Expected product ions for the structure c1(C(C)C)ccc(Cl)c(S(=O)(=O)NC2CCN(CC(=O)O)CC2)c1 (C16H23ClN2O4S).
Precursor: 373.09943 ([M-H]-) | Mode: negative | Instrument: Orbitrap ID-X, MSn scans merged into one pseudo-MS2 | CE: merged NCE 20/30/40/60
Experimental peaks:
MZ = [61.97050, 63.96211, 64.96992, 77.96542, 78.97330, 79.98108, 116.05054, 132.08183, 168.05839, 224.07492, 232.02022, 265.14758, 272.05152, 293.13288, 329.10937, 373.09947];
intensity = [3, 24, 6, 46, 2, 4, 2, 14, 15, 3, 100, 12, 13, 16, 36, 84];
label = ["NOS-", "O2S-", "HO2S-", "NO2S-", "HNO2S-", "H2NO2S-", "", "", "", "C11H14NO2S-", "C9H11ClNO2S-", "", "C12H15ClNO2S-", "C15H21N2O2S-", "C15H22ClN2O2S-", "C16H22ClN2O4S-"]
